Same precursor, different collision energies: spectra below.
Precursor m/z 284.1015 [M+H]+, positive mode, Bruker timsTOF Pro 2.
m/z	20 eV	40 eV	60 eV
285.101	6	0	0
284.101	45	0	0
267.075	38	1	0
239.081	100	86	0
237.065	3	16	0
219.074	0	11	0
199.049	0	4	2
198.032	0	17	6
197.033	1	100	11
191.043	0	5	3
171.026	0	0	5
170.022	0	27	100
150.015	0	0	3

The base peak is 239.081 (C12H10F3N2+) when the collision energy is low and 170.022 (C8H3F3N+) when it is high.
Which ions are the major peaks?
267.075 C13H10F3N2O+, 239.081 C12H10F3N2+, 237.065 C12H8F3N2+, 197.033 C9H4F3N2+, 170.022 C8H3F3N+
What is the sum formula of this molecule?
C13H12F3N3O
Canonical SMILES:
N#Cc1ccc(N2CCC(C(N)=O)C2)cc1C(F)(F)F
